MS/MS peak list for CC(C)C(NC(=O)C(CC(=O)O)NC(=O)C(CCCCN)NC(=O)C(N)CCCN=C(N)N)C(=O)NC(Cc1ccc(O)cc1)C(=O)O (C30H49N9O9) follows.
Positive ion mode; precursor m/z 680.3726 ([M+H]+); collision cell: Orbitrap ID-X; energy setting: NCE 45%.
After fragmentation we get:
         m/z  intensidade   atribuição
--------------------------------------
     60.0553           16       CH6N3+
     70.0648          100       C4H8N+
     72.0805           24      C4H10N+
     84.0805           53      C5H10N+
    112.0868           72     C5H10N3+
    115.0865           11    C5H11N2O+
    129.1022           55    C6H13N2O+
    140.0818           21    C6H10N3O+
    157.1084           87    C6H13N4O+
    174.1352           11    C6H16N5O+
    187.1082           10   C8H15N2O3+
    191.1182           32
    208.1448           17   C11H18N3O+
    226.1188           11  C10H16N3O3+
    251.1508           13  C12H19N4O2+
    254.1140            8  C11H16N3O4+
    268.1776           36  C12H22N5O2+
    285.2054            9
    311.2203           14  C14H27N6O2+
    383.2065            9
